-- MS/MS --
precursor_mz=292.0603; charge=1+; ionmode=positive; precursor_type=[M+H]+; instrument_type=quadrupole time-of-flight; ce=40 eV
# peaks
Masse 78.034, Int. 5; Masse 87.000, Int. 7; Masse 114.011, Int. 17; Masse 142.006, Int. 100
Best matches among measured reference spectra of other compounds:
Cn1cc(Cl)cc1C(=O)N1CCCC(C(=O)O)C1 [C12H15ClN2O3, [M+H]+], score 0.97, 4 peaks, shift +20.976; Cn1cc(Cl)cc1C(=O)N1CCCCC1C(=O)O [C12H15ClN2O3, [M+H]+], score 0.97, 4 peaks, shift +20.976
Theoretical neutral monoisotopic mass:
291.0523
Best-fit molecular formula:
C12H10ClN5O2
Exercise: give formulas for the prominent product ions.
142.006 C6H5ClNO+; 114.011 C5H5ClN+; 78.034 C5H4N+
Total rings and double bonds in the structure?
10
What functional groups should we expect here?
amide; furan; aryl chloride
2D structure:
Cn1cc(Cl)cc1C(=O)Nc1nnc(-c2ccco2)[nH]1
So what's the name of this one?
4-chloro-N-[5-(furan-2-yl)-4H-1,2,4-triazol-3-yl]-1-methyl-1H-pyrrole-2-carboxamide
